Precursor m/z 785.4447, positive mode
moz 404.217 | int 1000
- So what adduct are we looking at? [2M+Na]+
- Suggest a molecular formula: C20H27N7O
- Formula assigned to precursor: C40H54N14NaO2+
- Instrument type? Bruker timsTOF Pro 2
- Which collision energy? stepped 20/40/60 eV
- CCS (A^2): 280.6
